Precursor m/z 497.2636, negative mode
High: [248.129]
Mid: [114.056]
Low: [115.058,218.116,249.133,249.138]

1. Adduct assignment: [2M-H]-
2. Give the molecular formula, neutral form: C14H19NO3
3. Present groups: amide, phenol, benzene ring
4. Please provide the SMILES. CC(Cc1ccc(O)cc1)NC(=O)C1CCOC1
5. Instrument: Bruker timsTOF Pro 2
6. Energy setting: 40 eV
7. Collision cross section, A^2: 224.9
